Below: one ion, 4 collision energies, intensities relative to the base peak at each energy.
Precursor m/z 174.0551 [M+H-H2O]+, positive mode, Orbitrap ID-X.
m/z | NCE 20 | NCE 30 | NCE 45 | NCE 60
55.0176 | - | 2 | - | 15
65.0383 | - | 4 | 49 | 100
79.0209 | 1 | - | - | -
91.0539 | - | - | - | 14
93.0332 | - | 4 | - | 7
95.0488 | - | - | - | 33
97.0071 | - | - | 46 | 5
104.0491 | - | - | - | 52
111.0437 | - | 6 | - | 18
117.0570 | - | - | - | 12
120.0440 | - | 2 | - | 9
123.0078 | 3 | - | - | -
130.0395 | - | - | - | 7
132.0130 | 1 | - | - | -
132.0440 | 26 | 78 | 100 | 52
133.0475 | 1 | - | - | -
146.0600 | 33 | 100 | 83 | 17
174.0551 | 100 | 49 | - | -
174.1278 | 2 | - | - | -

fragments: 146.0600 C9H8NO+, 132.0440 C8H6NO+, 117.0570 C8H7N+, 104.0491 C7H6N+, 55.0176 C3H3O+
formula: C10H9NO3
smiles: O=C(O)CCc1nc2ccccc2o1
name: 3-(1,3-benzoxazol-2-yl)propanoic acid
